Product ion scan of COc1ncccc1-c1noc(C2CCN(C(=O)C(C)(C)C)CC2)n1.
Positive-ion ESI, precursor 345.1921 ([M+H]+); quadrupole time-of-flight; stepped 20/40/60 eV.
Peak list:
345.193:100 261.135:48 259.120:4 196.133:5 150.067:6 135.044:3 126.092:3 112.076:22 94.066:4 85.065:4 84.082:10 82.066:2
Collision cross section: 179.9
